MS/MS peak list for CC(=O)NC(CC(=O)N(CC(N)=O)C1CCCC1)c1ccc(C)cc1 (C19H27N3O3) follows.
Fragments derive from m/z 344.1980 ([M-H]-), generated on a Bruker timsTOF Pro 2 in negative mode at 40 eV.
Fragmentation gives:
123.092/4
139.088/13
141.103/100
165.101/5
166.088/10
171.067/5
172.076/12
173.085/33
187.060/4
199.064/11
242.153/31
285.164/3
Collision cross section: 197.2
